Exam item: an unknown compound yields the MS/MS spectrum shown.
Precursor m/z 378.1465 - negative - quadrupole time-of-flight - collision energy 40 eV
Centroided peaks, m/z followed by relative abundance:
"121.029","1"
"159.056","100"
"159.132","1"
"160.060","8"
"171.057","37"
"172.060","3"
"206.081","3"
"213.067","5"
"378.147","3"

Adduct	[M-H]-
Neutral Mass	379.1532
Precursor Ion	C21H20N3O4-
Fragments	213.067 C12H9N2O2-; 206.081 C11H12NO3-; 171.057 C10H7N2O-; 159.056 C9H7N2O-
Formula	C21H21N3O4
Rdbe	13
Groups	amide; benzene ring; pyrimidine
Smiles	CC(NC(=O)CCCc1nc2ccccc2c(=O)[nH]1)c1ccc2c(c1)OCO2
